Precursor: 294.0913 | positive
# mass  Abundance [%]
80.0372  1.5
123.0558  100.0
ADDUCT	[M+H]+
FORMULA	C13H15N3O3S
SMILES	COC(=O)c1sc(NC(=O)c2cc(C)n(C)n2)cc1C
INSTRUMENT	Bruker timsTOF Pro 2
COLLISION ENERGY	60 eV
CCS	167.8
